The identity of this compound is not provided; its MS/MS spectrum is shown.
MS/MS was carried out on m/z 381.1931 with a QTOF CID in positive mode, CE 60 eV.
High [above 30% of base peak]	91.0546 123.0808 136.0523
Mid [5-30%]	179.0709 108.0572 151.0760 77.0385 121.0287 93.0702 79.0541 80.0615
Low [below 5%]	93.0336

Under [M+H]+, neutral M equals 381.1931 - 1.0073 = 380.1858 Da.
Only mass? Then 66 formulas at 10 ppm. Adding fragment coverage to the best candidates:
C18H25FN4O4 -0.4 ppm, 100%
C14H24N10OS +0.8 ppm, 100%
C21H24N4O3 +2.6 ppm, 100%
Coverage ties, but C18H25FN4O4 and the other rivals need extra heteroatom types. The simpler C21H24N4O3 is right (+2.6 ppm; RDBE 12).
Explained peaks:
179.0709 C10H11O3+, loss of C11H14N4
151.0760 C9H11O2+, loss of C12H14N4O
123.0808 C8H11O+, loss of C13H14N4O2
93.0702 C7H9+, loss of C14H16N4O3
93.0336 C6H5O+, loss of C15H20N4O2
91.0546 C7H7+, loss of C14H18N4O3
77.0385 C6H5+, loss of C15H20N4O3; phenyl
For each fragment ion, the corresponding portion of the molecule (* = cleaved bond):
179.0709 *C(=O)c1cc(OC)c(C)c(OC)c1
151.0760 *c1cc(OC)c(C)c(OC)c1
Assigned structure COc1cc(C(=O)N2CCC(c3nnc4ccccn34)CC2)cc(OC)c1C; molecular formula C21H24N4O3.
